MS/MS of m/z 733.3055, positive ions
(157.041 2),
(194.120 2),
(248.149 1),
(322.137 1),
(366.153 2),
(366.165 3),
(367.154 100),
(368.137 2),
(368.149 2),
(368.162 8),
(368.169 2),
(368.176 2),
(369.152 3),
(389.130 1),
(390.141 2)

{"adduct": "[2M+H]+", "formula": "C15H22N6O3S", "precursor_ion": "C30H45N12O6S2+", "smiles": "CC(C)c1nc(S(=O)(=O)NC2CCCN(c3ccnn3C)C2=O)c[nH]1", "instrument": "Bruker timsTOF Pro 2", "collision_energy": "40 eV"}
